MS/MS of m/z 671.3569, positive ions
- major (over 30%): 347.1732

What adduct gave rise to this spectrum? [2M+Na]+. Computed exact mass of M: 324.1838. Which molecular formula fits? C20H24N2O2. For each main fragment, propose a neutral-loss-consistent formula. 347.1732 C20H24N2NaO2+. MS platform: Bruker timsTOF Pro 2. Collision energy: 40 eV. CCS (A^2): 245.2.
